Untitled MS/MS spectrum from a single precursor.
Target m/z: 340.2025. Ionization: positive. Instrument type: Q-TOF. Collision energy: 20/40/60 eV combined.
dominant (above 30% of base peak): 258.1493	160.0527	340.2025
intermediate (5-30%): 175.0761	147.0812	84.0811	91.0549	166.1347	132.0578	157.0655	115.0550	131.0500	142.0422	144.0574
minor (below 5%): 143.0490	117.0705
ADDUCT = [M+H]+
FORMULA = C20H25N3O2
GROUPS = amide, methoxy, benzene ring, pyrrolidine, pyrazole
SMILES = COc1ccc(C2CC2C(=O)N2CCCC2Cn2cc(C)cn2)cc1
